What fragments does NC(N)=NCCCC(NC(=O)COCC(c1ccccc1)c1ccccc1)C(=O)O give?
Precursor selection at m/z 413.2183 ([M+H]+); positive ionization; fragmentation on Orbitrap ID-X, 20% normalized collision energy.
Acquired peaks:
peakList <- data.frame(mz = c(70.065, 112.087, 113.071, 173.092, 174.076, 181.101, 198.087, 216.098, 353.186, 413.218),
  intensity = c(4, 3, 2, 14, 12, 31, 2, 9, 3, 100))
